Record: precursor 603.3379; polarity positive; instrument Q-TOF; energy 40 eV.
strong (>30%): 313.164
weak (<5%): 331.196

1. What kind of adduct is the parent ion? [2M+Na]+
2. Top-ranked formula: C15H22N4O2
